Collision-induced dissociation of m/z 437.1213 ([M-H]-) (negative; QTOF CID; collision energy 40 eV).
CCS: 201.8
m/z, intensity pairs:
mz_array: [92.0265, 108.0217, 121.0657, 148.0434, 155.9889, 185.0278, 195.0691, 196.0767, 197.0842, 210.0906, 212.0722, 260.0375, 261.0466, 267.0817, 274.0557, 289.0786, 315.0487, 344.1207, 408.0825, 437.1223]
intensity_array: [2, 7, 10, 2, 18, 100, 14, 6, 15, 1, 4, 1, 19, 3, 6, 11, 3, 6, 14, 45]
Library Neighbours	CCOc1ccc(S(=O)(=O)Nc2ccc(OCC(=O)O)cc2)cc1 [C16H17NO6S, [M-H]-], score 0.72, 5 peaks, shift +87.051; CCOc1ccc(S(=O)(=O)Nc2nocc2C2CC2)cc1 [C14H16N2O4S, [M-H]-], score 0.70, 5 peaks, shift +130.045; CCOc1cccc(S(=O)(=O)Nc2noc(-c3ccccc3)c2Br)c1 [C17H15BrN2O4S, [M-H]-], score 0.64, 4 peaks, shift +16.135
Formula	C20H26N2O5S2
Precursor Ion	C20H25N2O5S2-
Smiles	CCOc1ccc(S(=O)(=O)Nc2cc(S(=O)(=O)N3CCCCC3)ccc2C)cc1
